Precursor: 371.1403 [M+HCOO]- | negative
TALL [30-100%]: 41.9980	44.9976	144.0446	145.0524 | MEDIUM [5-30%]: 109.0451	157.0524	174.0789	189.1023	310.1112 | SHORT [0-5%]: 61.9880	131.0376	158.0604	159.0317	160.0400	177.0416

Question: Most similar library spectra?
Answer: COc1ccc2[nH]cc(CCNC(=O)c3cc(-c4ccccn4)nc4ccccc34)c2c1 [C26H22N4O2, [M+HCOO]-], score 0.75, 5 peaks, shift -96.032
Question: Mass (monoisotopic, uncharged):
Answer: 326.1431
Question: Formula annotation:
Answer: C19H19FN2O2
Question: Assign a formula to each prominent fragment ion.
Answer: 189.1023 C11H13N2O-, 174.0789 C10H10N2O-, 158.0604 C10H8NO-, 157.0524 C10H7NO-, 145.0524 C9H7NO-, 144.0446 C9H6NO-, 109.0451 C7H6F-, 41.9980 CNO-
Question: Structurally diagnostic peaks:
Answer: 41.9980 = cyanate
Question: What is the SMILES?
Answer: COc1ccc2[nH]cc(CCNC(=O)Cc3ccc(F)cc3)c2c1
Question: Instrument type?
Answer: Orbitrap ID-X
Question: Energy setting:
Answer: 60% (normalized)
